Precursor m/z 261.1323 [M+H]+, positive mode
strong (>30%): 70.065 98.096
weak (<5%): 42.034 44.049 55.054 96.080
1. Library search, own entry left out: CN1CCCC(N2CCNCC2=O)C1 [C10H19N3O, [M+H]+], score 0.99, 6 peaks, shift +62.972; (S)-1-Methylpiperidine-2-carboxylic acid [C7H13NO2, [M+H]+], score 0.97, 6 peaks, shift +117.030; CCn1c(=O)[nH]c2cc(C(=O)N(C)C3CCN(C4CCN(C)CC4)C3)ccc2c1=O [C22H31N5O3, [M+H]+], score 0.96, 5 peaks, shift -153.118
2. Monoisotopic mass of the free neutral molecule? 260.1249
3. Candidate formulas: C11H15F3N4 (+0.5 ppm), C9H12N10 (+1.5 ppm), C13H21FO2S (+1.5 ppm), C12H20O6 (-3.7 ppm); 5 CHNOPSFCl formulas within 5 ppm
4. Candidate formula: C11H15F3N4
5. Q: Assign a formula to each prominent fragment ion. 98.096 C6H12N+, 96.080 C6H10N+, 70.065 C4H8N+, 44.049 C2H6N+
6. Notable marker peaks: 70.065 = pyrrolinium (proline/pyrrolidine immonium)
7. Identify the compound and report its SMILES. CN1CCCC1CNc1nccc(C(F)(F)F)n1
8. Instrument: Orbitrap ID-X
9. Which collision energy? NCE 45
